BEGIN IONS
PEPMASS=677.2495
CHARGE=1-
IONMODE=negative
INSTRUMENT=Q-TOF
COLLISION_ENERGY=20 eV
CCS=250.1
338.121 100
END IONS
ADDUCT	[2M-H]-
FORMULA	C17H19F2NO4
